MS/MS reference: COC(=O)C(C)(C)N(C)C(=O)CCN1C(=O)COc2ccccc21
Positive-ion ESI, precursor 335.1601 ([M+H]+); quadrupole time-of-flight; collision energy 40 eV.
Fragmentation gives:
mz	Abundance	ion
72.0812	25	C4H10N+
107.0497	5	C7H7O+
126.0918	76	C7H12NO+
134.0603	97	C8H8NO+
154.0867	18	C8H12NO2+
162.0556	100	C9H8NO2+
204.0658	13	C11H10NO3+
